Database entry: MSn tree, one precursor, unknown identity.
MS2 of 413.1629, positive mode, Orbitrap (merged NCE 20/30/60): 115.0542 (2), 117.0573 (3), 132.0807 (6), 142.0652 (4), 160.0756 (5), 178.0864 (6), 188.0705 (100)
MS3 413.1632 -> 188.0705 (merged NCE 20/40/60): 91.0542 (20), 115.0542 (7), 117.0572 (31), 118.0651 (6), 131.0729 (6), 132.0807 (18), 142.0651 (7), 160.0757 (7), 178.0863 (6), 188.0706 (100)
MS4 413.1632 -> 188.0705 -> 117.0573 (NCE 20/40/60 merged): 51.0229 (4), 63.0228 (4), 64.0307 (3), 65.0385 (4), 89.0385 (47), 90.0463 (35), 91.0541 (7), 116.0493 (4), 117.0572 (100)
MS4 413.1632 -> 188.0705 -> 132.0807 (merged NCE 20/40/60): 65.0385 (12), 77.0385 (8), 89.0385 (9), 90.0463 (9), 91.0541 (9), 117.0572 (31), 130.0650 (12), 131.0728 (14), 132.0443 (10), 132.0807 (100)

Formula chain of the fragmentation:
C23H26ClN2O3+ -(C12H16ClNO)-> C11H10NO2+ -(C3H3O2)-> C8H7N+
C23H26ClN2O3+ -(C12H16ClNO)-> C11H10NO2+ -(C2O2)-> C9H10N+
1. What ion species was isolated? [M+H]+
2. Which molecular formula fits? C23H25ClN2O3
3. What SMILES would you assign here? CN1C(=O)CCc2cc(C(=O)NCC3(c4ccc(Cl)cc4)CCOCC3)ccc21
